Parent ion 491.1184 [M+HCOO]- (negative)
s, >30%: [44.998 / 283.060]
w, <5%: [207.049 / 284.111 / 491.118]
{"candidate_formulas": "C19H20ClFN8S (-0.5 ppm), C17H23ClN4O8 (-0.5 ppm), C22H22O10 (-2.5 ppm), C13H23N10O2PS2 (+3.9 ppm), C12H25F3N2O10S (+4.5 ppm); 157 CHNOPSFCl formulas within 5 ppm", "formula": "C22H22O10", "np_class": "Shikimates and Phenylpropanoids / Isoflavonoids / Pterocarpan", "groups": "alcohol; glycoside; benzene ring", "name": "Trifolirhizin", "smiles": "OCC1OC(Oc2ccc3c(c2)OCC2c4cc5c(cc4OC32)OCO5)C(O)C(O)C1O", "instrument": "Orbitrap ID-X", "collision_energy": "20% (normalized)"}
